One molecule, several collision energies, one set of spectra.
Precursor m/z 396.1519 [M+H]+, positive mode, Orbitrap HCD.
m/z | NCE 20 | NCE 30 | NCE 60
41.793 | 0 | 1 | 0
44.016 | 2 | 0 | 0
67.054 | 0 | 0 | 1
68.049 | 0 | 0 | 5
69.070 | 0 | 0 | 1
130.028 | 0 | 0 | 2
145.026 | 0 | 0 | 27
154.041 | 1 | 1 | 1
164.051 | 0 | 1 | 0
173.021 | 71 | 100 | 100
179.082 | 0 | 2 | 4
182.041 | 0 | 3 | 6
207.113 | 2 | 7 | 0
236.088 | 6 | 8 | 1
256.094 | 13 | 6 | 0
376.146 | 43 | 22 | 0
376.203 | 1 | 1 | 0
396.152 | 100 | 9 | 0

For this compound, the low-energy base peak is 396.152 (C19H21F3N3O3+) and the high-energy base peak is 173.021 (C8H4F3O+).
Q: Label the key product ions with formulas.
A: 376.146 C19H20F2N3O3+, 173.021 C8H4F3O+, 145.026 C7H4F3+
Q: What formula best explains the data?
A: C19H20F3N3O3
Q: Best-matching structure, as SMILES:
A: O=C(c1ccccc1C(F)(F)F)N1CCC(N2CC(=O)N(C3CC3)C2=O)CC1
